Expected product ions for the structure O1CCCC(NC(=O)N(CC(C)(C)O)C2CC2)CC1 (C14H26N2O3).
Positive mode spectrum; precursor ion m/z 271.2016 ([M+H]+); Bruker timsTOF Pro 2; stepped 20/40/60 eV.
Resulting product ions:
# abundant
112.113 [C7H14N+],253.192 [C14H25N2O2+]
# less abundant
130.123 [C7H16NO+],271.202 [C14H27N2O3+]
# low abundance
70.065 [C4H8N+],81.070 [C6H9+],82.065 [C5H8N+],95.086 [C7H11+],138.092 [C8H12NO+]
Collision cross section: 162.4
